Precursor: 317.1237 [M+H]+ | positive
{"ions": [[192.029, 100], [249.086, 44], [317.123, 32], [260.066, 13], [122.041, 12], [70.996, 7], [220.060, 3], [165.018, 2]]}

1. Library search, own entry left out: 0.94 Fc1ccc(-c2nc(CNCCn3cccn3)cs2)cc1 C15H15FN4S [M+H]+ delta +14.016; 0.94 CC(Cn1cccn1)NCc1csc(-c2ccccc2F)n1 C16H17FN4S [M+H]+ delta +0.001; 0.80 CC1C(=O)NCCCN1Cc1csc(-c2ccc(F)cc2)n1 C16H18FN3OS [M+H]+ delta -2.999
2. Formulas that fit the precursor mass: C16H17FN4S (+2.0 ppm), C8H21FN6O2S2 (+4.0 ppm), C8H13F5N8 (-6.0 ppm), C11H26ClN2O2PS (+7.3 ppm); 52 CHNOPSFCl formulas within 10 ppm
3. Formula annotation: C16H17FN4S
4. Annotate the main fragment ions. 249.086 C13H14FN2S+; 220.060 C12H11FNS+; 192.029 C10H7FNS+
5. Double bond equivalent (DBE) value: 10
6. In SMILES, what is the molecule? CC(Cn1cccn1)NCc1csc(-c2ccc(F)cc2)n1
7. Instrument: Bruker timsTOF Pro 2
8. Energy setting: 20/40/60 eV combined
9. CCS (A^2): 174.9
